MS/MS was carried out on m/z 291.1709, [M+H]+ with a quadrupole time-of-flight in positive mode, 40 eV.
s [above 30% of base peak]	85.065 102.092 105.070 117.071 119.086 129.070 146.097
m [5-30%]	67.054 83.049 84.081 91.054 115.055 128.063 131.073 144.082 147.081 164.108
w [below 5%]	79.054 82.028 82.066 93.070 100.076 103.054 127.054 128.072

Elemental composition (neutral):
C16H22N2O3
Structure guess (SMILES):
O=C(NCC1CCCO1)NCC1Cc2ccccc2CO1
